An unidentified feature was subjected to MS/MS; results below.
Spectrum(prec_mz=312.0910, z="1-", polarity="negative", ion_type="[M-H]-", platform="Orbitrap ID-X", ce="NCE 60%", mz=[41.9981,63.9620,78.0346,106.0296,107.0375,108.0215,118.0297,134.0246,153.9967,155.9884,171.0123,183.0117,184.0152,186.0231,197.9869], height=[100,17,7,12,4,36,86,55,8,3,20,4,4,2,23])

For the [M-H]- case the neutral comes to 312.0910 + 1.0073 = 313.0983 Da.
Against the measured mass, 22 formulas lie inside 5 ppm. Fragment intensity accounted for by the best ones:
C14H19NO5S -0.4 ppm, 99%
C16H16N3O2P +0.8 ppm, 88%
C15H12FN5O2 +2.5 ppm, 87%
C13H17FN3O3P -2.8 ppm, 91%
No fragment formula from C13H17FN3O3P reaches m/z 63.9620, yet C14H19NO5S explains it as O2S-.
Looks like C14H19NO5S is the answer: fragments fit, -0.4 ppm, RDBE 6.
Explained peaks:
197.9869 C7H4NO4S-, loss of C7H14O
171.0123 C7H7O3S-, loss of C7H11NO2
108.0215 C6H4O2-, loss of C8H14NO3S
63.9620 O2S-, loss of C14H18NO3
41.9981 CNO-, loss of C13H18O4S; cyanate
Confirmed: COc1ccc(S(=O)(=O)NC(=O)C(C)OCC2CC2)cc1 (C14H19NO5S).
